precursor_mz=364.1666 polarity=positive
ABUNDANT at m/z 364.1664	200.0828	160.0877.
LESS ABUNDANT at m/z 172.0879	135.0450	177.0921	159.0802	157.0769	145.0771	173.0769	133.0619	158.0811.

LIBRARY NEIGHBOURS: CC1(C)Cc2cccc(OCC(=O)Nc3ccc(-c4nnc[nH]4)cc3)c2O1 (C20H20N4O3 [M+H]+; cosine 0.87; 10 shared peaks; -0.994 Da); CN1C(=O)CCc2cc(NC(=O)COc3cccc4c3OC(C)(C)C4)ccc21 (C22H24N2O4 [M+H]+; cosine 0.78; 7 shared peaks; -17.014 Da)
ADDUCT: [M+H]+
CANDIDATE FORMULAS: C16H24F3N3OS (+0.3 ppm), C10H26FN5O6S (+1.5 ppm), C11H28ClFN5O3P (-2.5 ppm), C21H21N3O3 (+2.8 ppm), C15H29ClF3NOS (-4.7 ppm); 68 CHNOPSFCl formulas within 10 ppm
FORMULA: C21H21N3O3
FRAGMENTS: 200.0828 C11H10N3O+, 177.0921 C11H13O2+, 172.0879 C10H10N3+, 160.0877 C9H10N3+, 135.0450 C8H7O2+
SMILES: CC1(C)Cc2cccc(OCC(=O)Nc3ccc(-n4cccn4)cc3)c2O1
INSTRUMENT: Bruker timsTOF Pro 2
COLLISION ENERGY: stepped 20/40/60 eV
CCS: 199.3
